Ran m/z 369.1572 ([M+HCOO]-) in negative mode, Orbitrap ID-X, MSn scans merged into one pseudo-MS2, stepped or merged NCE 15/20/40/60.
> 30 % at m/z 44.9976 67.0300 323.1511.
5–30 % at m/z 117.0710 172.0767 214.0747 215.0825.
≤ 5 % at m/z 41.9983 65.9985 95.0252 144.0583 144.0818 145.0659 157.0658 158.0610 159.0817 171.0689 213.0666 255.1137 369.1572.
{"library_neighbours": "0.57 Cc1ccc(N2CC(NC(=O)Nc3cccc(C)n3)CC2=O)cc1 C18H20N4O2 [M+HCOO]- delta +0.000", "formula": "C18H20N4O2", "diagnostic_ions": "41.9983 = cyanate", "smiles": "Cc1ccc(-c2cc(CC(=O)NCCCn3ccnc3)no2)cc1"}
